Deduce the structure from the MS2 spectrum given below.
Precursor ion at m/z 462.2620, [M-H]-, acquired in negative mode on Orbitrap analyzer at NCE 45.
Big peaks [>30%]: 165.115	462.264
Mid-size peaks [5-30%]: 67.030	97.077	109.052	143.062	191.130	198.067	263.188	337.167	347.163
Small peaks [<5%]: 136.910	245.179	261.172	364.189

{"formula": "C25H33N7O2", "smiles": "CCCCNc1ncc(C(=O)NCc2ccc(-n3ccnc3)cc2)c(NC2CCC(O)CC2)n1"}
